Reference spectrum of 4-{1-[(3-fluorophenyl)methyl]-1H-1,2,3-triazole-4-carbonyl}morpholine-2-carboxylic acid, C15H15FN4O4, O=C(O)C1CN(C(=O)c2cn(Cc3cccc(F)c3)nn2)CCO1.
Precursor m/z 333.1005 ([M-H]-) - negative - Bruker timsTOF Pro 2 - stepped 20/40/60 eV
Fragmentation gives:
95.0308 (4)
109.0404 (5)
130.0512 (48)
152.0587 (8)
174.0359 (6)
261.1042 (7)
305.0944 (19)
333.1009 (100)
CCS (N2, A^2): 175.1
